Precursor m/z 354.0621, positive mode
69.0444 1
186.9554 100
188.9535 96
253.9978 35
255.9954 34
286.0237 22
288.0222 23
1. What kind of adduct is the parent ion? [M+H]+
2. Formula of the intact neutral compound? C15H17BrFN3O
3. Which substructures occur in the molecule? methoxy, tertiary amine, benzene ring, pyrrolidine, imidazole, aryl fluoride, aryl bromide
4. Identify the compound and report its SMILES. COC1CC(c2ncc[nH]2)N(Cc2c(F)cccc2Br)C1
5. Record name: 2-[(4R)-1-[(2-bromo-6-fluorophenyl)methyl]-4-methoxypyrrolidin-2-yl]-1H-imidazole
6. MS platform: Bruker timsTOF Pro 2
7. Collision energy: 40 eV
8. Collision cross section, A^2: 163.1
